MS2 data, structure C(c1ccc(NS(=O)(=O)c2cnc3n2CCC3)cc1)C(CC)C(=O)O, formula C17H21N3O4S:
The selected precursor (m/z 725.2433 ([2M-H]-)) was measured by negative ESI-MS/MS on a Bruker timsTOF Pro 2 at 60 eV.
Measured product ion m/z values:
s, > 30 % | 362.1181 [C17H20N3O4S-]
m, 5–30 % | 171.0232 [C6H7N2O2S-], 318.1283 [C16H20N3O2S-]
w, ≤ 5 % | 146.0972 [C10H12N-]
